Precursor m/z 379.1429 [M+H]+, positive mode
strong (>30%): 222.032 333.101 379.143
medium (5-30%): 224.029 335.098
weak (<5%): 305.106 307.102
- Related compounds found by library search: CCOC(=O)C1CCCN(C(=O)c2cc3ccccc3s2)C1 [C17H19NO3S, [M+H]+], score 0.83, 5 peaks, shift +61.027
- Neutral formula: C19H23ClN2O4
- Precursor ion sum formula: C19H24ClN2O4+
- Annotated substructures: ester, amide, lactam, benzene ring, piperidine, aryl chloride
- What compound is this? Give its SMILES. CCOC(=O)C1CCCN(C(=O)c2ccc(Cl)c(N3CCCC3=O)c2)C1
- Which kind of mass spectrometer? Bruker timsTOF Pro 2
- Collision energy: 20 eV
- CCS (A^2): 189.5
